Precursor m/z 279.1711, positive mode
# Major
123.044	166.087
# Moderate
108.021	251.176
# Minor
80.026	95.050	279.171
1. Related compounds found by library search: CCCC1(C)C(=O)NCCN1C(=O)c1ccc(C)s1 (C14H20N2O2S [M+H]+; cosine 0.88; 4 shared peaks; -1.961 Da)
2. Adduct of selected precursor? [M+H]+
3. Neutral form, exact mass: 278.1630
4. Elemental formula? C15H22N2O3
5. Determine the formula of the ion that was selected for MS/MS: C15H23N2O3+
6. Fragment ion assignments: 251.176 C14H23N2O2+; 166.087 C9H12NO2+; 123.044 C7H7O2+
7. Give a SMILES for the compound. CCc1occc1C(=O)N1CCNC(=O)C1CC(C)C
8. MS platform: Bruker timsTOF Pro 2
9. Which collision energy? 20/40/60 eV combined
10. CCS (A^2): 164.3
